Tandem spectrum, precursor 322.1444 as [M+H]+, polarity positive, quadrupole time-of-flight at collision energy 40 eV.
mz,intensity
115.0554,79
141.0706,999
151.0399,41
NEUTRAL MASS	321.1365
PRECURSOR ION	C20H20NO3+
FRAGMENTS	151.0399 C8H7O3+; 141.0706 C11H9+
FORMULA	C20H19NO3
RDBE	12
GROUPS	amide; phenol; methoxy; benzene ring
SMILES	COc1ccc(C(=O)N(C)Cc2ccc3ccccc3c2)c(O)c1
NAME	2-hydroxy-4-methoxy-N-methyl-N-[(naphthalen-2-yl)methyl]benzamide
